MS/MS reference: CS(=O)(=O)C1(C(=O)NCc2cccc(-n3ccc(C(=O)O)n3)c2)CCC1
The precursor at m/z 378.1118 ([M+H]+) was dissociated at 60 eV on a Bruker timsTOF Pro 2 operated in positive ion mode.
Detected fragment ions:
peak_mz: 130.0666 155.0611 168.0693 183.0564 195.0927 198.0662 201.0669 226.0624
INTENSITY: 206 999 211 412 201 319 336 190
label: - [C10H7N2+] - - - [C11H8N3O+] - -
CCS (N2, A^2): 178.9
